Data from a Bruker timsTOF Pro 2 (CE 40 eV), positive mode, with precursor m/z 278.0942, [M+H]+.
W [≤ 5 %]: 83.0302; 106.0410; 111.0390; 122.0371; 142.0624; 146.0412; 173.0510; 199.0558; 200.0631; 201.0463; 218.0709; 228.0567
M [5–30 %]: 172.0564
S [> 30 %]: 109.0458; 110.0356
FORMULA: C13H12FN3O3
SMILES: c1ccc(F)cc1CC(=O)Nc1c[nH]nc1C(=O)OC
